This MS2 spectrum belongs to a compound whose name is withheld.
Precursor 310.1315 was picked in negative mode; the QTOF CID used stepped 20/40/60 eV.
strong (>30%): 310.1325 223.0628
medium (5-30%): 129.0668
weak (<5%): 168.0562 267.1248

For [M-H]- the neutral molecule weighs 310.1315 + 1.0073 = 311.1388.
Candidates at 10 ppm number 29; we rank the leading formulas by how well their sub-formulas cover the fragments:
C16H17N5O2 +1.8 ppm, 100%
C8H19ClFN9O +0.8 ppm, 95%
C14H22N3O3P -3.5 ppm, 95%
C15H22ClN3O2 -4.1 ppm, 95%
C11H17F4N5O +6.0 ppm, 95%
C16H17N5O2 explains the most fragment signal, so it is taken as the formula (+1.8 ppm, 11 rings plus double bonds).
Fragments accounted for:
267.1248 C15H15N4O-, loss of isocyanic acid (CHNO)
223.0628 C12H7N4O-, loss of morpholine (C4H9NO)
168.0562 C10H6N3-, loss of C6H10N2O2
129.0668 C5H9N2O2-, loss of C11H7N3
Annotated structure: N-{[4-(3-cyanophenyl)-1H-imidazol-2-yl]methyl}morpholine-4-carboxamide (C16H17N5O2), N#Cc1cccc(-c2c[nH]c(CNC(=O)N3CCOCC3)n2)c1
